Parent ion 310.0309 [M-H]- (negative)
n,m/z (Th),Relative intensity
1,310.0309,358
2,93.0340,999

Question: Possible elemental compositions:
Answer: C14H14ClNO3S (-0.4 ppm), C13H6FN7S (-2.5 ppm), C15H9F4NS (-3.2 ppm), C7H11ClFN7O2S (+4.6 ppm), C9H9ClF3N5O2 (-4.9 ppm); 39 CHNOPSFCl formulas within 5 ppm
Question: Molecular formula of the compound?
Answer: C14H14ClNO3S
Question: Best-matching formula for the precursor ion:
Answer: C14H13ClNO3S-
Question: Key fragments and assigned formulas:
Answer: 93.0340 C6H5O-
Question: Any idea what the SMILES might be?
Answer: O=S(=O)(CCOc1ccccc1)Nc1cccc(Cl)c1
Question: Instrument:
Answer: Orbitrap ID-X
Question: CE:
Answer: 20% (normalized)
